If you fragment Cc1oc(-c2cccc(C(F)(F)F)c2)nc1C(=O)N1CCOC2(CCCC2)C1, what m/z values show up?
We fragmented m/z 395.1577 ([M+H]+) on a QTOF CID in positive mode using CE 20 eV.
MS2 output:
297.085 999 C14H12F3N2O2+
315.096 938 C14H14F3N2O3+
395.159 835 C20H22F3N2O3+
254.043 97 C12H7F3NO2+
272.054 54
124.113 34 C8H14N+
Ion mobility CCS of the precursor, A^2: 195.4
